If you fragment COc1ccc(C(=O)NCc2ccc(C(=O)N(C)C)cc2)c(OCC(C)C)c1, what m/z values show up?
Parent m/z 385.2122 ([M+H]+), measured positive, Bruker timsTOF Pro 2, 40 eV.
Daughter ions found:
151.040 999 C8H7O3+
162.092 377 C10H12NO+
179.119 318 C10H15N2O+
134.097 292 C9H12N+
134.061 111 C8H8NO+
105.070 98
131.050 40 C9H7O+
91.055 32 C7H7+
Collision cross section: 206.4
